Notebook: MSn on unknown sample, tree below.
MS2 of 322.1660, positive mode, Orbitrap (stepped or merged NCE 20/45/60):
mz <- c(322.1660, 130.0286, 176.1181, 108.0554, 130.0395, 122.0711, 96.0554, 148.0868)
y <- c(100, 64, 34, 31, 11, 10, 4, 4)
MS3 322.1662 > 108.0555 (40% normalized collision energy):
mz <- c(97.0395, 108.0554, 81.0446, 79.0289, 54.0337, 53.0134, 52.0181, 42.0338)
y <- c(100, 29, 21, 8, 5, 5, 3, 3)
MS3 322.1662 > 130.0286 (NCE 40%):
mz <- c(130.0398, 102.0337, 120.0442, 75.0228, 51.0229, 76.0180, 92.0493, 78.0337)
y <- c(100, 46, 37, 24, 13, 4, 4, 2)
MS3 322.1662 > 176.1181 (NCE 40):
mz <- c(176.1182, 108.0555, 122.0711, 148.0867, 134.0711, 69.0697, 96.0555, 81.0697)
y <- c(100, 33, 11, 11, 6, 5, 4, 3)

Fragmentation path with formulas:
C18H20N5O+ -(C13H14N2O)-> C5H6N3+
C18H20N5O+ -(C10H16N4)-> C8H4NO+
C18H20N5O+ -(C8H6N2O)-> C10H14N3+
Adduct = [M+H]+
Formula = C18H19N5O
Smiles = N#Cc1ccc(C(=O)NCC2CCN(c3ncccn3)CC2)cc1
